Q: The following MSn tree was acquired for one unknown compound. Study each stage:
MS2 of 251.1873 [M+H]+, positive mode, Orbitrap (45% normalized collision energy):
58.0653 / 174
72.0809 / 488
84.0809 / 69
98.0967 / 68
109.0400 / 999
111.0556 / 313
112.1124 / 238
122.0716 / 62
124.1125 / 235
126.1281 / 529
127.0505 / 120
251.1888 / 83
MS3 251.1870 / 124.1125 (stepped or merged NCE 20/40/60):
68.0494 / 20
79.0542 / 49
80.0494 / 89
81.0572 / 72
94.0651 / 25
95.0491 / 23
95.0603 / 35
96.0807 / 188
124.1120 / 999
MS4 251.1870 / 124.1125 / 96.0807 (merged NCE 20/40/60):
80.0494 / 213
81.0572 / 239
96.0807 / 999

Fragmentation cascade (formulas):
C13H23N4O+, minus C5H9N3O gives C8H14N+, minus C2H4 gives C6H10N+
What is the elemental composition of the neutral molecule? C13H22N4O. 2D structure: CCN1CCCC(CNC(=O)c2ccn(C)n2)C1. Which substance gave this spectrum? N-[(1-ethylpiperidin-3-yl)methyl]-1-methyl-1H-pyrazole-3-carboxamide.
